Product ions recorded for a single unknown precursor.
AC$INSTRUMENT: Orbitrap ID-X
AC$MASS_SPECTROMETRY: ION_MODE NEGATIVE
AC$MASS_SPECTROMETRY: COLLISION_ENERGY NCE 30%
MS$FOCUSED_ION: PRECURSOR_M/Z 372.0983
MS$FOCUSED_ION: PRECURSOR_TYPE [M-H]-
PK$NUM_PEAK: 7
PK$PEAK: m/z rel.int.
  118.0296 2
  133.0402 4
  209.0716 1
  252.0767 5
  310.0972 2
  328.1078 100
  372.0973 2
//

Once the [M-H]- adduct is accounted for, M = 372.0983 + 1.0073 = 373.1056 Da.
5 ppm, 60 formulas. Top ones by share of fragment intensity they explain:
C13H19N5O6S -0.1 ppm, 99%
C21H15N3O4 -1.8 ppm, 100%
C12H17FN7O4P -2.1 ppm, 100%
C13H17ClFN7O3 -2.6 ppm, 100%
Result: C21H15N3O4 (-1.8 ppm, RDBE 16). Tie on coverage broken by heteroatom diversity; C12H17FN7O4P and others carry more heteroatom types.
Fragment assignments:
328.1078 C20H14N3O2-, loss of carbon dioxide (CO2)
252.0767 C14H10N3O2-, loss of C7H4O2
Fragment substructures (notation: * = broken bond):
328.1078 *c1ccc(-n2nc(-c3ccccc3O)nc2-c2ccccc2O)cc1
252.0767 *n1nc(-c2ccccc2O)nc1-c1ccccc1O
Hit: Deferasirox, C21H15N3O4, c1cc(-n2nc(-c3ccccc3O)nc2-c2ccccc2O)ccc1C(=O)O
So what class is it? Azoles / Triazoles
